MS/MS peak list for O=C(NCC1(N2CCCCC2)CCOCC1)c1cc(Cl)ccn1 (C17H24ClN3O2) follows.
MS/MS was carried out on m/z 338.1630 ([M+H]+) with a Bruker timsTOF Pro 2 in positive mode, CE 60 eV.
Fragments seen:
          MZ    Abundance        label
======================================
      69.070            5        C5H9+
      76.019            6       C5H2N+
      77.039            5        C6H5+
      79.055            4        C6H7+
      86.097           47      C5H12N+
      97.066           16       C6H9O+
     111.995          100     C5H3ClN+
     130.006            4
     139.006            5    C6H4ClN2+
     139.991           13    C6H3ClNO+
     205.052            3  C11H10ClN2+
